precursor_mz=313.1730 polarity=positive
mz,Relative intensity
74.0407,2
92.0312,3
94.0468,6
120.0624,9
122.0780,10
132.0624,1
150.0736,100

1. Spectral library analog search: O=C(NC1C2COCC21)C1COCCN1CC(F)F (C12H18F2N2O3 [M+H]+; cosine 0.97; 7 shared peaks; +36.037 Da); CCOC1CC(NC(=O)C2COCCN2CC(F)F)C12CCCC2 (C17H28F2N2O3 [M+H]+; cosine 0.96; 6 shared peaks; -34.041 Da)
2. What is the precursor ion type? [M+H]+
3. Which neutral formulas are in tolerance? C9H22F2N8S (+0.3 ppm), C16H22F2N2O2 (+2.5 ppm), C15H27ClF2O2 (-3.3 ppm), C12H29N2O3PS (+6.6 ppm), C18H29ClS (-6.8 ppm); 27 CHNOPSFCl formulas within 10 ppm
4. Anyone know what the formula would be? C16H22F2N2O2
5. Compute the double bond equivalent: 6
6. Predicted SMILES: CCc1cc(NC(=O)C2COCCN2CC(F)F)ccc1C
7. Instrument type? Bruker timsTOF Pro 2
8. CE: stepped 20/40/60 eV
9. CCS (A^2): 172.6
